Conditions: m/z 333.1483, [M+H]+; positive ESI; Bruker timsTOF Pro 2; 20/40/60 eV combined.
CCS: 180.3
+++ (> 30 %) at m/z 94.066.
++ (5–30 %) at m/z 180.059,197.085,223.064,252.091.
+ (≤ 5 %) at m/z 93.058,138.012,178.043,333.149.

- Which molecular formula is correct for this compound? C17H21ClN4O
- Structure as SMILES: Cn1cccc1CNC(=O)NC1CCN(c2ccc(Cl)cc2)C1
